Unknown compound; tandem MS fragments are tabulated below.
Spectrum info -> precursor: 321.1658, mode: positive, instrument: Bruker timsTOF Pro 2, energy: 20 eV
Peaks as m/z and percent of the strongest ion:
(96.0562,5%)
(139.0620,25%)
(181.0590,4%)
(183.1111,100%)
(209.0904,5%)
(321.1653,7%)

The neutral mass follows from [M+H]+ as 321.1658 - 1.0073 = 320.1585 Da.
10 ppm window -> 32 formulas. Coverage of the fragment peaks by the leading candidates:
C9H21ClN10O -1.0 ppm, 100%
C14H28N2O2S2 -2.2 ppm, 100%
C14H20N6O3 -3.6 ppm, 100%
C12H19F3N6O +4.0 ppm, 100%
C10H24N8S2 +6.2 ppm, 100%
Coverage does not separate C12H19F3N6O from C14H20N6O3; the formula is C12H19F3N6O (+4.0 ppm, RDBE 5).
Annotated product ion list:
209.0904 C8H12F3N2O+, loss of C4H8N4
183.1111 C7H14F3N2+, loss of C5H6N4O
181.0590 C6H8F3N2O+, loss of C6H12N4
139.0620 C5H7N4O+, loss of C7H13F3N2
The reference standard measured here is N-[(1-methyl-1H-1,2,4-triazol-3-yl)methyl]-4-(2,2,2-trifluoroethyl)-1,4-diazepane-1-carboxamide, C12H19F3N6O, FC(F)(F)CN1CCCN(C(=O)NCc2ncn(C)n2)CC1.
